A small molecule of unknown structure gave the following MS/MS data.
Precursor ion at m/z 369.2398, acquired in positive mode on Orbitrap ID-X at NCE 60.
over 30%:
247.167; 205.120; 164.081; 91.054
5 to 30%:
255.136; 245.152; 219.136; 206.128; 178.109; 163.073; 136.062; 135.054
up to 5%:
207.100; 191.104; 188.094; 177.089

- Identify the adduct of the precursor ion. [M+H]+
- Which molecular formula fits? C20H28N6O
- Which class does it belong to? Purines and purine derivatives
- Candidate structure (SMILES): CCC(CO)Nc1nc(N(C)Cc2ccccc2)c2ncn(C(C)C)c2n1
- Title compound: Aftin-4
